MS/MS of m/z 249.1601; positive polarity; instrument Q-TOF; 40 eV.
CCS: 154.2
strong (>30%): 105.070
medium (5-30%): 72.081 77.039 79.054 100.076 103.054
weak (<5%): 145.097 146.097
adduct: [M+H]+
candidate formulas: C14H20N2O2 (+1.4 ppm), C11H21FN2O3 (-3.2 ppm), C9H21ClN6 (+4.8 ppm), C13H25ClO2 (-6.0 ppm), C7H17FN8O (+7.6 ppm); 7 CHNOPSFCl formulas within 10 ppm
formula: C14H20N2O2
fragments: 105.070 C8H9+, 103.054 C8H7+, 100.076 C5H10NO+, 79.054 C6H7+, 77.039 C6H5+
smiles: C1C(C(N)=O)OC(C)CN1C(C)c1ccccc1
